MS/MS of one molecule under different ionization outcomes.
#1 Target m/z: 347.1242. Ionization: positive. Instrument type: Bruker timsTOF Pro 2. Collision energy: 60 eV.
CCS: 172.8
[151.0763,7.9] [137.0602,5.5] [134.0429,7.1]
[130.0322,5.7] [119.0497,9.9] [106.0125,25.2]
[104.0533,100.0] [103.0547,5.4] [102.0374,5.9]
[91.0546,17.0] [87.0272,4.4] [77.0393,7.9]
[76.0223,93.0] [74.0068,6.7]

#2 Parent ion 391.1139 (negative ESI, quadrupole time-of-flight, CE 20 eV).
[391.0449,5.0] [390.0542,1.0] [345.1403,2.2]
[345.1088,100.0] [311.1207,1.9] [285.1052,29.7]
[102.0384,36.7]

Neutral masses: 346.1169 from 347.1242 as [M+H]+; 346.1157 from 391.1139 as [M+HCOO]-.
Best-fit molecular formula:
C15H20F2N2O3S
For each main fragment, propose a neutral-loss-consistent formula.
from the [M+HCOO]- precursor, 345.1088 C15H19F2N2O3S-; 285.1052 C13H15F2N2O3-; 102.0384 C4H8NS-
What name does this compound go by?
N-{2-[3-(difluoromethoxy)-4-methoxyphenyl]ethyl}thiomorpholine-4-carboxamide
Molecular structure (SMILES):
COc1ccc(CCNC(=O)N2CCSCC2)cc1OC(F)F
